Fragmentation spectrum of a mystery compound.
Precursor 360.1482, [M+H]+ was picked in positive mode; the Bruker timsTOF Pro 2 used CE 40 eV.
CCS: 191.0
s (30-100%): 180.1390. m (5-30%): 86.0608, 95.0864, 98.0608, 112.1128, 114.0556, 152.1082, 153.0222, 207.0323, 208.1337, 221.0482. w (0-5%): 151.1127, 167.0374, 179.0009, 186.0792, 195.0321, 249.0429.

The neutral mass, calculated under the [M+H]+ assumption, is 360.1482 - 1.0073 = 359.1409 Da.
Of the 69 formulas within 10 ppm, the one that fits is C19H22ClN3O2 (+2.4 ppm, RDBE 10).
Diagnostic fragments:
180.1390 C11H18NO+, loss of C8H5ClN2O
153.0222 C7H6ClN2+, loss of C12H17NO2
112.1128 C7H14N+, loss of C12H9ClN2O2
95.0864 C7H11+, loss of C12H12ClN3O2
86.0608 C4H8NO+, loss of C15H15ClN2O
Cleaved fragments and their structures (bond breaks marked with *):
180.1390 *CCCC(=O)N1CCC2(CCC2)C1
112.1128 *N1CCC2(CCC2)C1
95.0864 *CCC1(C*)CCC1
The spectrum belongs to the C19H22ClN3O2 compound C(CCC(=O)N1CCC2(CCC2)C1)c1nc(-c2ccc(Cl)cc2)no1.
